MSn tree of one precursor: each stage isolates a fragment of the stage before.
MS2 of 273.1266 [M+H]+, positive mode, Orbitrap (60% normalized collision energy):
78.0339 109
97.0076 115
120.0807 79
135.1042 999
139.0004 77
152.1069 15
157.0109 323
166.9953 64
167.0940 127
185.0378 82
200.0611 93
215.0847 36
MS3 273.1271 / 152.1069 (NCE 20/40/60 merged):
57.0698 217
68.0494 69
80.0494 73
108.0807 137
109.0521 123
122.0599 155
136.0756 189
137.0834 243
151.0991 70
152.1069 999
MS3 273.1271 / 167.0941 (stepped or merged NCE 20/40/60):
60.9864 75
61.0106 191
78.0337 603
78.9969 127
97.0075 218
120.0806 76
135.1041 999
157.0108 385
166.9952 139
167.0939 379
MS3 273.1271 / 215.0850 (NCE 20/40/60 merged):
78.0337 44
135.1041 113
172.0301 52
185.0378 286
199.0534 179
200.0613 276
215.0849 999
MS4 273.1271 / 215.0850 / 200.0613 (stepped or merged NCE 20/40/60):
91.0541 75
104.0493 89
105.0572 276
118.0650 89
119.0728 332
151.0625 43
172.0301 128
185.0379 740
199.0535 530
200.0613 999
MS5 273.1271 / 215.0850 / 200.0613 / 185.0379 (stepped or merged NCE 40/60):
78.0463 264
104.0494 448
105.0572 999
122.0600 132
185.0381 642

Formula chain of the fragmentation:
C12H21N2O3S+, minus C3H6O gives C9H15N2O2S+, minus CH3 gives C8H12N2O2S+, minus CH3 gives C7H9N2O2S+
State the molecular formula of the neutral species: C12H20N2O3S. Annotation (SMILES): CC(O)CNS(=O)(=O)c1ccc(C(C)(C)C)nc1.
